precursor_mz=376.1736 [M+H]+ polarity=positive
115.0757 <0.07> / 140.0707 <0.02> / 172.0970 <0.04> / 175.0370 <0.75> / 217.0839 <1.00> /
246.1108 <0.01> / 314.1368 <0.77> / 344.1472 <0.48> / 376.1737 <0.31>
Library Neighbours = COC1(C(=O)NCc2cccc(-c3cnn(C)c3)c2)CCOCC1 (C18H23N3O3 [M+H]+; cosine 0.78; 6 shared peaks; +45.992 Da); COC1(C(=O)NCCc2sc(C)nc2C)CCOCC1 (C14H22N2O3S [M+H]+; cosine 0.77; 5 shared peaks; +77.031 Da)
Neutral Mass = 375.1657
Formula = C18H24F3NO4
Fragments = 314.1368 C16H19F3NO2+, 217.0839 C11H12F3O+, 175.0370 C8H6F3O+
Rdbe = 6
Name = 4-methoxy-N-{[4-(propan-2-yloxy)-2-(trifluoromethyl)phenyl]methyl}oxane-4-carboxamide
Smiles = c1(CNC(=O)C2(OC)CCOCC2)ccc(OC(C)C)cc1C(F)(F)F
Instrument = Bruker timsTOF Pro 2
Collision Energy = 20 eV
Ccs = 187.2
